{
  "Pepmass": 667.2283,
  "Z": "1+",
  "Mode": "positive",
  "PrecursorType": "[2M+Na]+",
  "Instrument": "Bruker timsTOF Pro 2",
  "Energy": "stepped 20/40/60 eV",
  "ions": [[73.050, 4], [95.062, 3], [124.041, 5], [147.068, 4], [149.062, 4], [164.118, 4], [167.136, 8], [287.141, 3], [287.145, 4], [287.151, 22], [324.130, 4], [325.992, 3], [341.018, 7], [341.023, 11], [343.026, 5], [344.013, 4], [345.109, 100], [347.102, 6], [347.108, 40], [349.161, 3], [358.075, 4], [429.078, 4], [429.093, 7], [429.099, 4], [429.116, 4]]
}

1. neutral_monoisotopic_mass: 322.1197
2. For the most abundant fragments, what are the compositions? 345.109 C15H19ClN4NaO2+; 164.118 C9H14N3+; 124.041 C6H6NO2+; 95.062 C5H7N2+
3. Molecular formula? C15H19ClN4O2
4. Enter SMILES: Cc1noc(Cl)c1CC(=O)N1CCCC(c2ccn(C)n2)C1
